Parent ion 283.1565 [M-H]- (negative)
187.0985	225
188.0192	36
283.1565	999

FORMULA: C16H20N4O
SMILES: C1CCCC1C(=O)Nc1ccccc1-c1n[nH]c(CC)n1
INSTRUMENT: Orbitrap ID-X
COLLISION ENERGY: NCE 20
